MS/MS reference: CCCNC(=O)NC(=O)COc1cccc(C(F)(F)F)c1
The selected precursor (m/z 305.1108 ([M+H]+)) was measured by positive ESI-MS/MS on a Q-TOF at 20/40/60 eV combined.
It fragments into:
[
(220.059 595) (C9H9F3NO2+)
(200.052 89) (C9H8F2NO2+)
(192.064 45) (C8H9F3NO+)
(175.037 979) (C8H6F3O+)
(173.032 105)
(147.042 159) (C7H6F3+)
(145.027 999) (C7H4F3+)
(127.036 273) (C7H5F2+)
]
